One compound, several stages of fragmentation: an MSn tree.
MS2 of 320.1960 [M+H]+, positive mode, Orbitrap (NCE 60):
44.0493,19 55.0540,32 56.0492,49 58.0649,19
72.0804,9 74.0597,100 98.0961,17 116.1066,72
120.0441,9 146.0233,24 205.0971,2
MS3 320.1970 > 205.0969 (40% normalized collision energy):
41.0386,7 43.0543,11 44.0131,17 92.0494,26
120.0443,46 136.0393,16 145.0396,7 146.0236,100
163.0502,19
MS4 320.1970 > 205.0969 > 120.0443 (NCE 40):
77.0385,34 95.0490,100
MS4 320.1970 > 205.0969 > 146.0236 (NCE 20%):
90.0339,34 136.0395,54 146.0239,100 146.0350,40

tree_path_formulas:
C17H26N3O3+ -(C6H13NO)-> C11H13N2O2+ -(C4H7NO)-> C7H6NO+
C17H26N3O3+ -(C6H13NO)-> C11H13N2O2+ -(C3H9N)-> C8H4NO2+
Q: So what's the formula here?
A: C17H25N3O3
Q: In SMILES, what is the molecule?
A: CCCNC(=O)c1cccc(NC(=O)N2CCOCC(C)C2)c1
